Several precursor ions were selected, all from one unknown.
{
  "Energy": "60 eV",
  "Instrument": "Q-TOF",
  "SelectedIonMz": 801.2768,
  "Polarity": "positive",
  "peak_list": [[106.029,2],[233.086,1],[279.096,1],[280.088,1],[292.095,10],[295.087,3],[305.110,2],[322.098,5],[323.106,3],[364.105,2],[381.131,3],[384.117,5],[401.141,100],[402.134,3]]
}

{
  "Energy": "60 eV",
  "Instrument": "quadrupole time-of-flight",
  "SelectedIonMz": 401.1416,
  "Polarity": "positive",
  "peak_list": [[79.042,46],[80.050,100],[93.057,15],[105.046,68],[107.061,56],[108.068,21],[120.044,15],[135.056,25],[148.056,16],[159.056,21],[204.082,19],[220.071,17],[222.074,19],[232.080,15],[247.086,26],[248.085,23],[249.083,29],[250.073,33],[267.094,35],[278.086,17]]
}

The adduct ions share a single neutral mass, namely 400.1348 from 801.2768 as [2M+H]+, 400.1343 from 401.1416 as [M+H]+.
1. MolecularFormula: C23H17FN4O2
2. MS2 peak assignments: from the [M+H]+ precursor, 267.094 C16H12FN2O+; 249.083 C16H10FN2+; 247.086 C16H11N2O+; 107.061 C6H7N2+; 80.050 C5H6N+
3. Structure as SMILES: O=C1c2[nH]nc(-c3ccccc3O)c2C(c2ccccc2F)N1Cc1ccncc1
